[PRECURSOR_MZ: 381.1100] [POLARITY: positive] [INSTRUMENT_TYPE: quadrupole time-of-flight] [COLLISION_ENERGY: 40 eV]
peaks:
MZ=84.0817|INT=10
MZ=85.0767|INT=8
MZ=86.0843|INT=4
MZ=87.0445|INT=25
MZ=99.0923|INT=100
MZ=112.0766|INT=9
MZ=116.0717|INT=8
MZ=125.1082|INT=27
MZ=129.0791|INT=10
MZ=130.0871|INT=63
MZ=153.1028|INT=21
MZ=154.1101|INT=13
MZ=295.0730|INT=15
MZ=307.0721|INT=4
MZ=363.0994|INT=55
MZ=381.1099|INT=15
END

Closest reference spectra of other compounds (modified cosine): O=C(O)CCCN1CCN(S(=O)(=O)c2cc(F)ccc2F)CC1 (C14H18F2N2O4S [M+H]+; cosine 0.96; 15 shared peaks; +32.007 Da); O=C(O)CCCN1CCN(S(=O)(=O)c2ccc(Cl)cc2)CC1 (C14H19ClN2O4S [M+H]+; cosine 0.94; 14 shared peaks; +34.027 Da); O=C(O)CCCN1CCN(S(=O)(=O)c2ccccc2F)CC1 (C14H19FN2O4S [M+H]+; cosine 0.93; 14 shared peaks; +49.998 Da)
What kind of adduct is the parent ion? [M+H]+
Determine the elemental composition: C15H19F3N2O4S
List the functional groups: carboxylic acid, tertiary amine, sulfonamide, benzene ring, piperazine, trifluoromethyl
Identify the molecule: 4-{4-[3-(trifluoromethyl)benzenesulfonyl]piperazin-1-yl}butanoic acid
SMILES: O=C(O)CCCN1CCN(S(=O)(=O)c2cccc(C(F)(F)F)c2)CC1
